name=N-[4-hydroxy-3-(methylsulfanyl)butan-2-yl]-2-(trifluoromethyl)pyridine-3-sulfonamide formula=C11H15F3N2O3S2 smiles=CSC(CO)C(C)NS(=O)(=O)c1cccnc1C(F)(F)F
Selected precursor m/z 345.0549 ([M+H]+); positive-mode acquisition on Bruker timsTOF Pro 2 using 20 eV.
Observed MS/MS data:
227.010	100
345.055	41
119.053	25
327.044	14
75.026	11
253.025	9
272.997	5
186.998	5
211.999	4
134.063	4
279.043	3
116.052	3
101.042	3
